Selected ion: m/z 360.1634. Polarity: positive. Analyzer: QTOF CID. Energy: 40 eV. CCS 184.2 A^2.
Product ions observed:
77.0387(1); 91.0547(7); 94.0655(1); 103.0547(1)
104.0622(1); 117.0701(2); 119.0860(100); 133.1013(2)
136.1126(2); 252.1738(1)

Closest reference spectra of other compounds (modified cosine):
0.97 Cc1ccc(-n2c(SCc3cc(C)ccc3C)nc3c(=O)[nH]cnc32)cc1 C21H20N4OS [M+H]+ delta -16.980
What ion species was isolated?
[M+H]+
Formula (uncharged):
C20H25NO3S
Which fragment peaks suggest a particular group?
91.0547 = benzyl/tropylium
Note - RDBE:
9
Write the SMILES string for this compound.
O=S(=O)(CC(=O)Nc1cccc(C(C)C)c1)Cc1cc(C)ccc1C
State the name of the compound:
2-[(2,5-dimethylphenyl)methanesulfonyl]-N-[3-(propan-2-yl)phenyl]acetamide
